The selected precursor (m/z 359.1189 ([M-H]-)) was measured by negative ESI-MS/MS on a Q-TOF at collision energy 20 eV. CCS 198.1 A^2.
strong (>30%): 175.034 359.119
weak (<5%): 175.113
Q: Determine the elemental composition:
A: C17H20N4O3S
Q: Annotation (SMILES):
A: COC(=O)N1CCC(NC(=O)Nc2nc(-c3ccccc3)cs2)CC1
